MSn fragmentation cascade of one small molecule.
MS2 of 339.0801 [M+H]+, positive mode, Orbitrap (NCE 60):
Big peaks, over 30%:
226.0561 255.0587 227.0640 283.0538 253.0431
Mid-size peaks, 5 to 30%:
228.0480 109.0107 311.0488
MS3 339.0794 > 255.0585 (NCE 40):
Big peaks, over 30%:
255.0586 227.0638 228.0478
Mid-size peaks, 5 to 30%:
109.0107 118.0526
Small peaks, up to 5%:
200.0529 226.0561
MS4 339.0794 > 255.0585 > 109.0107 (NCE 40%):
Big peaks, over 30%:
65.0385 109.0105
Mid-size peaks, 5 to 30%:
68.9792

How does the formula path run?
C18H15N2O3S+ -(C4H4O2)-> C14H11N2OS+
Formula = C18H14N2O3S
Smiles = O=C(Nc1ccc(-c2nc3ccccc3s2)cc1)C1=COCCO1
